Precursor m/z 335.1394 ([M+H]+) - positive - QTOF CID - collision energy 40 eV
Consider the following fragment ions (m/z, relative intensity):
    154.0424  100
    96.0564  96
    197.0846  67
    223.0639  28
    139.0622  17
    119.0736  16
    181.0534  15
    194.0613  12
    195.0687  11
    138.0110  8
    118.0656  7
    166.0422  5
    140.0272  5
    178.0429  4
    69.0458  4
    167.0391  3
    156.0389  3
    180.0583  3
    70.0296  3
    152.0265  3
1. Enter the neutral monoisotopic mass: 334.1309
2. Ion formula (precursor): C15H20ClN6O+
3. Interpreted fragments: 223.0639 C11H12ClN2O+, 197.0846 C10H14ClN2+, 154.0424 C8H9ClN+, 139.0622 C5H7N4O+, 96.0564 C4H6N3+
4. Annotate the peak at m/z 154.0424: C8H9ClN+
5. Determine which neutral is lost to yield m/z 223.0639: C4H8N4
6. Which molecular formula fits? C15H19ClN6O
7. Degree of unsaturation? 9
8. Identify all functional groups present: aniline nitrogen, urea, benzene ring, piperazine, aryl chloride
9. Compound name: 4-(2-chlorophenyl)-N-[(1-methyl-1H-1,2,4-triazol-3-yl)methyl]piperazine-1-carboxamide
10. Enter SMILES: O=C(NCc1ncn(C)n1)N1CCN(c2ccccc2Cl)CC1
